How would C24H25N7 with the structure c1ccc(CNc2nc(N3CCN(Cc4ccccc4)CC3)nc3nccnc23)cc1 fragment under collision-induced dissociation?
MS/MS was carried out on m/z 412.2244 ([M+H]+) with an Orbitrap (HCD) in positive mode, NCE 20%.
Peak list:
# S [>30%]
412.2239 [C24H26N7+]	279.1351 [C15H15N6+]
# W [<5%]
305.1507 [C17H17N6+]	160.1118 [C11H14N+]
